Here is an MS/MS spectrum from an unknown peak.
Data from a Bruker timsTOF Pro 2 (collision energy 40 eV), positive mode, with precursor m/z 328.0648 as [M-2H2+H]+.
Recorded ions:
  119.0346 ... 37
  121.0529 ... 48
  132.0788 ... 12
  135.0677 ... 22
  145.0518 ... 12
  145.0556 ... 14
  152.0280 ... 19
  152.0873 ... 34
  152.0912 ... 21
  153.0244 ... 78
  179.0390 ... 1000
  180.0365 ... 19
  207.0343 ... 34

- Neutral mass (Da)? 331.0903
- Give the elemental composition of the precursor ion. C15H11FN5OS+
- Major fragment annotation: 207.0343 C8H7N4OS+, 179.0390 C7H7N4S+, 152.0873 C9H11FN+, 119.0346 C5H3N4+
- m/z 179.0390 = C7H7N4S+
- What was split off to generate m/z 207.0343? C7H4FN
- Neutral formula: C15H14FN5OS
- Ring/double-bond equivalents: 11
- Which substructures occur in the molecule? amide, thioether, benzene ring, imidazole, pyrimidine, aryl fluoride
- Compound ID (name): N-(5-fluoro-2-methylphenyl)-2-(9H-purin-6-ylsulfanyl)propanamide
- What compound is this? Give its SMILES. Cc1ccc(F)cc1NC(=O)C(C)Sc1ncnc2[nH]cnc12
